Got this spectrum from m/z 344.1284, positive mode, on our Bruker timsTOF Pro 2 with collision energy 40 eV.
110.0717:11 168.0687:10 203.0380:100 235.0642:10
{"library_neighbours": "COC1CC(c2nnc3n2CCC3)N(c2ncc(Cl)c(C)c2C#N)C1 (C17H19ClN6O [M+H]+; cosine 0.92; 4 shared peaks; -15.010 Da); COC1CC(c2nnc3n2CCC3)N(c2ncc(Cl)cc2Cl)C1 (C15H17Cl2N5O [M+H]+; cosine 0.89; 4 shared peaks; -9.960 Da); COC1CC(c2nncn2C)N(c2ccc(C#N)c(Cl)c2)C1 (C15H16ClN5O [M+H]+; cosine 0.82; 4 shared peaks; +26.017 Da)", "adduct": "[M+H]+", "neutral_mass": "343.1200", "formula": "C17H18ClN5O", "smiles": "COC1CC(c2nnc3n2CCC3)N(c2ccc(C#N)c(Cl)c2)C1"}
